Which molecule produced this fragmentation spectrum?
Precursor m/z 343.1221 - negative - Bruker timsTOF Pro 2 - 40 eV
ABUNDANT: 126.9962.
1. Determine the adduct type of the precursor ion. [M-H]-
2. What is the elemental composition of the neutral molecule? C19H21ClN2O2
3. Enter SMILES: OC(CNCCc1c[nH]c2ccccc12)COc1ccc(Cl)cc1
